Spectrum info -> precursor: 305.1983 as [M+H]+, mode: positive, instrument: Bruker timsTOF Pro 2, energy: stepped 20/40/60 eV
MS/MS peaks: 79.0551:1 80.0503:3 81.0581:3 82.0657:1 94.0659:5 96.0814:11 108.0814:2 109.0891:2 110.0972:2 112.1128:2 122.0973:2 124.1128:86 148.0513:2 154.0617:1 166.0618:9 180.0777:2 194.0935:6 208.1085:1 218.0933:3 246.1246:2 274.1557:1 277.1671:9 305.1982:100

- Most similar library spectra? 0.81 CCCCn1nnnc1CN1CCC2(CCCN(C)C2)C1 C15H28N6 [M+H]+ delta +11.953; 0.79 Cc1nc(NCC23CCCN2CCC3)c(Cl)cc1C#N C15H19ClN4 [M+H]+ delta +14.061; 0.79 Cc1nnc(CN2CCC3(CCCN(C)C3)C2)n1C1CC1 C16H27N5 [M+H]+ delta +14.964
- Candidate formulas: C15H29ClN2O2 (-2.4 ppm), C16H24N4O2 (+3.6 ppm), C16H32OS2 (+5.1 ppm), C9H21FN10O (+8.7 ppm); 14 CHNOPSFCl formulas within 10 ppm
- MolecularFormula: C16H24N4O2
- Which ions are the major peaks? 277.1671 C14H21N4O2+; 124.1128 C8H14N+; 96.0814 C6H10N+
- What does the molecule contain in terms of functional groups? ester; tertiary amine; pyrrolidine; pyrimidine
- Report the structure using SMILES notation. C(C)OC(=O)c1cnc(N2CCC3(CCCN3C)C2)nc1C
- Name: ethyl 4-methyl-2-{1-methyl-1,7-diazaspiro[4.4]nonan-7-yl}pyrimidine-5-carboxylate
